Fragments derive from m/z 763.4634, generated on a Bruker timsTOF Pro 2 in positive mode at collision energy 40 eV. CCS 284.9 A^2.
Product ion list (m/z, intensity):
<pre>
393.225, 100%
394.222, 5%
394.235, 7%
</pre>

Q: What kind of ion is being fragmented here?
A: [2M+Na]+
Q: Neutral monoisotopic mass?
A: 370.2369
Q: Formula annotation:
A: C21H30N4O2
Q: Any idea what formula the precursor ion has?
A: C42H60N8NaO4+
